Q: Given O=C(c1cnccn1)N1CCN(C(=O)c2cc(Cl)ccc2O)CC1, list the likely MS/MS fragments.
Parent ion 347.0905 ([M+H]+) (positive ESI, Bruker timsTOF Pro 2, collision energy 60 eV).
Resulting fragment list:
72.9844 223
79.0296 891 C4H3N2+
81.0444 24 C4H5N2+
85.0765 39 C4H9N2+
99.0001 999 C5H4Cl+
106.0404 510 C5H4N3+
107.0245 274 C5H3N2O+
126.9950 694 C6H4ClO+
146.0720 27 C8H8N3+
150.0664 436 C7H8N3O+
154.9898 867 C7H4ClO2+
176.0818 130 C9H10N3O+
Collision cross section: 175.0
